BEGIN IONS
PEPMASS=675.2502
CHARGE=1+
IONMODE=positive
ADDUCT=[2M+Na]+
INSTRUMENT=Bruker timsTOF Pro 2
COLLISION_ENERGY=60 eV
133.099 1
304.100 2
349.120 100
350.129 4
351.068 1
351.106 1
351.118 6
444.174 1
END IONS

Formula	C15H22N2O4S
Smiles	CCC(C)c1ccc(S(=O)(=O)N2CCC(O)(C(N)=O)C2)cc1
